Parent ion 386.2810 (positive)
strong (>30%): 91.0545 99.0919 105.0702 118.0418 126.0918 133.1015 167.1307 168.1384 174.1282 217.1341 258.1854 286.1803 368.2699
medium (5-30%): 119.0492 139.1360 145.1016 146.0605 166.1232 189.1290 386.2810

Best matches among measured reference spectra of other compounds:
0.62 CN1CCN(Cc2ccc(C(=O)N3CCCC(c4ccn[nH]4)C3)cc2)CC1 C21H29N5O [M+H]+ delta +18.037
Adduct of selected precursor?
[M+H]+
Formula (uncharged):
C23H35N3O2
Fragment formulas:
286.1803 C18H24NO2+; 217.1341 C13H17N2O+; 168.1384 C10H18NO+; 99.0919 C5H11N2+; 91.0545 C7H7+
Are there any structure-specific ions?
91.0545 = benzyl/tropylium
Give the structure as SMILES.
CN1CCN(Cc2ccc(C(=O)N3CC(C)(C)OC4(CCCC4)C3)cc2)CC1
Instrument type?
Bruker timsTOF Pro 2
CE:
40 eV
Collision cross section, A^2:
210.3
